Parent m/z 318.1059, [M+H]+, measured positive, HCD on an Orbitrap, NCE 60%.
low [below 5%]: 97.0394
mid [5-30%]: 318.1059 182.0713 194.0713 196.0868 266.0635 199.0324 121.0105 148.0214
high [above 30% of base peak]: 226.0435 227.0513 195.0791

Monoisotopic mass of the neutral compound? 317.0987
What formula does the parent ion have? C19H16N3S+
Which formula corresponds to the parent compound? C19H15N3S
Does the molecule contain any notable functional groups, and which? benzene ring, imidazole, pyrimidine
Elucidated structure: c1(-c2nc3ncccn3c2Sc2ccc(C)cc2)ccccc1
